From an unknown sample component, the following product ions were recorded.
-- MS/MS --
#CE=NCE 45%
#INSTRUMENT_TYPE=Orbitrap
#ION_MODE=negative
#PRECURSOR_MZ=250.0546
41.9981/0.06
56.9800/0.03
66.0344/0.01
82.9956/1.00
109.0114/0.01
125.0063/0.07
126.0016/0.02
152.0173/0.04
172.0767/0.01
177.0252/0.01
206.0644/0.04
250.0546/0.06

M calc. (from [M-H]-): 250.0546 + 1.0073 = 251.0619 Da
Even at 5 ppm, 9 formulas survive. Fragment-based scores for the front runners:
C12H13NO3S +1.0 ppm, 100%
C10H15F2NS2 +1.9 ppm, 80%
C9H14FNO4S -3.5 ppm, 95%
C7H14ClN5OS +4.5 ppm, 96%
Peak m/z 206.0644 is consistent with C11H12NOS-, a subformula of C12H13NO3S but not of C7H14ClN5OS.
Top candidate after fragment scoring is C12H13NO3S at +1.0 ppm with RDBE 7.
Product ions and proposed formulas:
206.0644 C11H12NOS-, loss of carbon dioxide (CO2)
152.0173 C7H6NOS-, loss of C5H6O2
82.9956 C4H3S-, loss of C8H9NO3
41.9981 CNO-, loss of C11H12O2S; cyanate
Pretty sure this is O=C(O)C1CC2CCC1N2C(=O)c1ccsc1 - formula checks out as C12H13NO3S.
